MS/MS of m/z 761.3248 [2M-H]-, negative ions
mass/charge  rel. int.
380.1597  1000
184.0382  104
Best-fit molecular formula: C19H22F3N3O2. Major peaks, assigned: 184.0382 C9H5F3N-. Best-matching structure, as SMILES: CC(C)(C)C1NC(=O)CCC1NC(=O)c1cc2ccc(C(F)(F)F)cc2[nH]1. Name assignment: N-[(2S,3R)-2-tert-butyl-6-oxopiperidin-3-yl]-6-(trifluoromethyl)-1H-indole-2-carboxamide. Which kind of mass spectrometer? Bruker timsTOF Pro 2. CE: 60 eV. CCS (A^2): 259.0.
